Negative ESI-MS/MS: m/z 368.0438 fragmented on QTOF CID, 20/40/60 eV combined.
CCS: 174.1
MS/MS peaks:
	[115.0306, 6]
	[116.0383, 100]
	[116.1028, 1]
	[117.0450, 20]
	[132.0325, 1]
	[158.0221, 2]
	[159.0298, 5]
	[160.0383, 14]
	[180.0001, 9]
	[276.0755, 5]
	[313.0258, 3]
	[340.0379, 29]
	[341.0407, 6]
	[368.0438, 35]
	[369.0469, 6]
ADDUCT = [M-H]-
FORMULA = C14H10F3N5O2S
NAME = 3-(1H-1,2,3,4-tetrazol-1-yl)-N-[3-(trifluoromethyl)phenyl]benzene-1-sulfonamide
SMILES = O=S(=O)(Nc1cccc(C(F)(F)F)c1)c1cccc(-n2cnnn2)c1
